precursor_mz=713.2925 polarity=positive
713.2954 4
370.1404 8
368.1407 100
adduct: [2M+Na]+
neutral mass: 345.1511
formula: C18H23N3O2S
instrument: Bruker timsTOF Pro 2
collision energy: 20 eV
ccs: 262.9
